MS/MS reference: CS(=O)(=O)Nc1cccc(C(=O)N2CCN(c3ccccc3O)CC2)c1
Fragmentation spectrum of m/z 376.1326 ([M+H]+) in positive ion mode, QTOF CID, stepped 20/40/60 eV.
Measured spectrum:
**LOW, below 5%** 80.050 [C5H6N+],90.034 [C6H4N+],177.103 [C10H13N2O+],187.087 [C11H11N2O+],241.065,267.080 [C12H15N2O3S+]
**MID, 5-30%** 91.042 [C6H5N+],92.049 [C6H6N+],108.045 [C6H6NO+],170.028 [C7H8NO2S+],200.020,333.091 [C16H17N2O4S+]
**HIGH, above 30% of base peak** 119.037 [C7H5NO+],198.023 [C8H8NO3S+],376.133 [C18H22N3O4S+]
CCS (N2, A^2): 189.0
